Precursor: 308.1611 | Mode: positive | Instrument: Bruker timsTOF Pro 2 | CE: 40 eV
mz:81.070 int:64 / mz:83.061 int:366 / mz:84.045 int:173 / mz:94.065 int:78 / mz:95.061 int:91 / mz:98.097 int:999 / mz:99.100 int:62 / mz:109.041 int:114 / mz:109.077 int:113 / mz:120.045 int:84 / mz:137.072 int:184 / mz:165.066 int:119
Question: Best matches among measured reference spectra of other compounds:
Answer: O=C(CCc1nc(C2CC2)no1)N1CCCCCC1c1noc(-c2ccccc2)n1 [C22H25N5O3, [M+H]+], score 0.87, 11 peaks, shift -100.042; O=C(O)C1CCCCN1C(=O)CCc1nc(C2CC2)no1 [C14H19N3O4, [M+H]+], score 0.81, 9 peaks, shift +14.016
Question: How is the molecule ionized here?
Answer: [M+H]+
Question: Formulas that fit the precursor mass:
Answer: C12H22FN3O5 (-1.7 ppm), C15H21N3O4 (+2.0 ppm), C9H22N7O3P (+5.4 ppm); 22 CHNOPSFCl formulas within 10 ppm
Question: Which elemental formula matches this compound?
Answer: C15H21N3O4
Question: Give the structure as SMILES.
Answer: O=C(CCc1nc(C2CC2)no1)NC1(C(=O)O)CCCCC1
